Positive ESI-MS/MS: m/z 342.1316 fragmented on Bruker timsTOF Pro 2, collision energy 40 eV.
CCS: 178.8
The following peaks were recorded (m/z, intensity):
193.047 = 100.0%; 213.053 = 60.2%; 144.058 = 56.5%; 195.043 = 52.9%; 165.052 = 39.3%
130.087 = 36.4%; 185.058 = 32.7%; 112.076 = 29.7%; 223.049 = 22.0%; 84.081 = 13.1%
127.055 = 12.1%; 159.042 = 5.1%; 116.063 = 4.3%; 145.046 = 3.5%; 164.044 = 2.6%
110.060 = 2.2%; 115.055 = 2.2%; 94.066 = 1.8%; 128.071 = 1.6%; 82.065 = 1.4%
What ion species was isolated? [M+H]+. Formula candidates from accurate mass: C12H24FN3O3S2 (0.0 ppm), C17H18F3NO3 (+1.3 ppm), C12H19ClF3N5O (+3.8 ppm); 61 CHNOPSFCl formulas within 10 ppm. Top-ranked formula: C17H18F3NO3. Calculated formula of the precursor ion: C17H19F3NO3+. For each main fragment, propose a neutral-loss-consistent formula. 213.053 C11H8F3O+; 185.058 C10H8F3+; 159.042 C8H6F3+; 130.087 C6H12NO2+; 112.076 C6H10NO+; 84.081 C5H10N+. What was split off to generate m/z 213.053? C6H11NO2. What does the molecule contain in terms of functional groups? carboxylic acid; amide; benzene ring; piperidine; trifluoromethyl. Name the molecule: 1-{2-[3-(trifluoromethyl)phenyl]cyclopropanecarbonyl}piperidine-4-carboxylic acid. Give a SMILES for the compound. c1(C(F)(F)F)cccc(C2CC2C(=O)N2CCC(C(=O)O)CC2)c1.
